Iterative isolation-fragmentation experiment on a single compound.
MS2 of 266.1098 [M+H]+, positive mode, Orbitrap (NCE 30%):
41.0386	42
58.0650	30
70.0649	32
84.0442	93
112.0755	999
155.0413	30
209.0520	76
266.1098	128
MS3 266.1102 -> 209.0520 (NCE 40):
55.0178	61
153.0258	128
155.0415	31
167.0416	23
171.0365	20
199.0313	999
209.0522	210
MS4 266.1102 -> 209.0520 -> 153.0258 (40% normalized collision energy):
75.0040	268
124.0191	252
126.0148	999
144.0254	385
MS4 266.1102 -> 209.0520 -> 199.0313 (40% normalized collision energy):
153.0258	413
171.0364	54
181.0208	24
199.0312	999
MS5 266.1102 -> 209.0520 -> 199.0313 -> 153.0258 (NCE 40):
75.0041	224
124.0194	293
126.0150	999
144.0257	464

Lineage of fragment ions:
C13H14F2N3O+ -(C3H7N)-> C10H7F2N2O+ -(C3H4O)-> C7H3F2N2+
{"formula": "C13H13F2N3O", "smiles": "O=C(CCn1cnc2cc(F)c(F)cc21)NC1CC1"}
